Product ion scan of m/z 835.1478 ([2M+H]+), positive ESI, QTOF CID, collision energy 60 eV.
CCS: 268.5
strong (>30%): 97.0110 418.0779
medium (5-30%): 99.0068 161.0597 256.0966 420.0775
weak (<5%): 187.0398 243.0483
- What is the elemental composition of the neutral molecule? C20H19NO5S2
- Exercise: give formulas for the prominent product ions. 418.0779 C20H20NO5S2+, 256.0966 C15H14NO3+, 161.0597 C10H9O2+, 97.0110 C5H5S+
- Connectivity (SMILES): Cc1ccc2c(=O)cc(C(=O)N(Cc3cccs3)C3CCS(=O)(=O)C3)oc2c1
